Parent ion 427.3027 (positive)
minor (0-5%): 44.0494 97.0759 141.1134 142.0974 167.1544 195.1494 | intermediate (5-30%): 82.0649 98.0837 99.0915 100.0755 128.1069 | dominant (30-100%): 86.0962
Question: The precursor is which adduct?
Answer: [M+H]+
Question: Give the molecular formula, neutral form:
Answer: C20H38N6O4
Question: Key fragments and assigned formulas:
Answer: 141.1134 C6H13N4+, 128.1069 C7H14NO+, 100.0755 C5H10NO+, 99.0915 C5H11N2+, 98.0837 C5H10N2+, 97.0759 C5H9N2+, 86.0962 C5H12N+, 82.0649 C5H8N+
Question: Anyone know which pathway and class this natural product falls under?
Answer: Amino acids and Peptides; Small peptides
Question: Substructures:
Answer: amide; aldehyde; guanidine
Question: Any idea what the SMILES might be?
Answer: CC(=O)NC(CC(C)C)C(=O)NC(CC(C)C)C(=O)NC(C=O)CCCN=C(N)N
Question: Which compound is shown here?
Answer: Leupeptin
Question: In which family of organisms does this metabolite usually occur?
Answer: Streptomycetaceae
Question: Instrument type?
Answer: Orbitrap ID-X
Question: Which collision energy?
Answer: 60% (normalized)
